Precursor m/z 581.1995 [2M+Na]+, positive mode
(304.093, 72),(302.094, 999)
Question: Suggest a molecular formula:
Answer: C13H17N3O2S
Question: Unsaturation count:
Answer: 7
Question: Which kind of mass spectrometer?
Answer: Bruker timsTOF Pro 2
Question: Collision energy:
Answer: 40 eV
Question: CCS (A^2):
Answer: 242.4
